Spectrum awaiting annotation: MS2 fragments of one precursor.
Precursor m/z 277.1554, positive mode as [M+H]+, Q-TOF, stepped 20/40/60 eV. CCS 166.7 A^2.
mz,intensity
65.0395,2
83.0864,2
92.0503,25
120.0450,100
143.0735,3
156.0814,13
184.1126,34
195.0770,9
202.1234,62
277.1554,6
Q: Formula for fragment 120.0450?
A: C7H6NO+
Q: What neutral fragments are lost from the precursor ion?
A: C2H5NO2 (glycine) to 202.1234
Q: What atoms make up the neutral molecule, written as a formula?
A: C15H20N2O3
Q: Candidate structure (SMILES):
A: OC(=O)CNC(=O)c1ccccc1NC1CCCCC1
Q: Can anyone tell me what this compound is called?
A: 2-{[2-(cyclohexylamino)phenyl]formamido}acetic acid
